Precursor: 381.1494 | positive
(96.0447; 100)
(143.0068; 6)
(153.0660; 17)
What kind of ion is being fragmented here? [M+H]+. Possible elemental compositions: C18H22ClFN4O2 (+1.6 ppm), C15H26Cl2F4N2 (+3.2 ppm), C11H18F6N6O2 (+6.8 ppm), C19H25FN2OS2 (+7.6 ppm), C18H27ClF2O2S (+8.7 ppm); 118 CHNOPSFCl formulas within 10 ppm. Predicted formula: C18H22ClFN4O2. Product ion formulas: 153.0660 C7H9N2O2+, 143.0068 C7H5ClF+. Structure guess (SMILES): Cn1cc(CN(Cc2ccc(F)cc2Cl)C2CCNC2)c(=O)n(C)c1=O. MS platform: Bruker timsTOF Pro 2. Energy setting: 60 eV. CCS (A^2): 178.7.
